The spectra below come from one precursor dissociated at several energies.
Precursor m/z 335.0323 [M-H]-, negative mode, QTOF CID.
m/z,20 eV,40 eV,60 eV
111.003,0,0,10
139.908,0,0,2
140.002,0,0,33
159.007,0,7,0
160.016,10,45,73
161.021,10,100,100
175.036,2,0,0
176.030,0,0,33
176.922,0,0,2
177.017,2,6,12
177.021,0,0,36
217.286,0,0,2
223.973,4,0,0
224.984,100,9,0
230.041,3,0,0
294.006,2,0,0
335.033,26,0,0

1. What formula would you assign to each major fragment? 224.984 C7H4F3O3S-
2. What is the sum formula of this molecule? C12H11F3N2O4S
3. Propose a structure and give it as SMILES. Cc1noc(C)c1NS(=O)(=O)c1cc(O)cc(C(F)(F)F)c1
